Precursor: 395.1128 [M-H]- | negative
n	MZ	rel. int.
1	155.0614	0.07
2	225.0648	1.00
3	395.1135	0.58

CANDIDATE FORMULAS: C21H15F3N4O (+0.7 ppm), C15H25O10P (+3.9 ppm), C14H27ClF2O6S (+4.0 ppm), C12H18F6N4O4 (-7.9 ppm); 171 CHNOPSFCl formulas within 10 ppm
FORMULA: C21H15F3N4O
FRAGMENTS: 225.0648 C11H8F3N2-; 155.0614 C10H7N2-
GROUPS: amide, benzene ring, pyridine, pyrazole, trifluoromethyl
SMILES: Cc1ccccc1-n1ncc(C(=O)Nc2ccc3ncccc3c2)c1C(F)(F)F
INSTRUMENT: Bruker timsTOF Pro 2
COLLISION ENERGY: 20 eV
CCS: 194.7
